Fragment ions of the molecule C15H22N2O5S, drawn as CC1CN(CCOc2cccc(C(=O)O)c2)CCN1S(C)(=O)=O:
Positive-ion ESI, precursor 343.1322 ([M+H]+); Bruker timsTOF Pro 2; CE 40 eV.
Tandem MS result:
strong (>30%): 113.108 208.097
medium (5-30%): 70.066 84.081 98.084 111.092 121.065 127.123 205.101 222.113 245.129 265.155
Collision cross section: 181.6
